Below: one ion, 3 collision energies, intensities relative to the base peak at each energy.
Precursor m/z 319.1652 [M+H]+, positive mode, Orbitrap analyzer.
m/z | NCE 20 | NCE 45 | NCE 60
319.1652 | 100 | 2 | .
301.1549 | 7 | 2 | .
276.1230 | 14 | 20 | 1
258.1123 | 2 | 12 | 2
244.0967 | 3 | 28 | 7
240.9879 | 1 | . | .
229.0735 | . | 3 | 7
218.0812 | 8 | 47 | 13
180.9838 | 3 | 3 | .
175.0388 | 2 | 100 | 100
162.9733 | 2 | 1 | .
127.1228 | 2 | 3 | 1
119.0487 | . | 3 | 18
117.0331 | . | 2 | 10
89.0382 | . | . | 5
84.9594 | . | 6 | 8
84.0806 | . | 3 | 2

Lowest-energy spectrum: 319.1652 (C17H23N2O4+) on top. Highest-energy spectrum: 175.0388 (C10H7O3+) on top.
1. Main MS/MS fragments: 276.1230 C15H18NO4+; 258.1123 C15H16NO3+; 244.0967 C14H14NO3+; 218.0812 C12H12NO3+; 175.0388 C10H7O3+; 119.0487 C8H7O+; 117.0331 C8H5O+
2. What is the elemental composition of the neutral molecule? C17H22N2O4
3. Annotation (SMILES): COc1cccc2cc(C(=O)N3CCN(CC(C)O)CC3)oc12
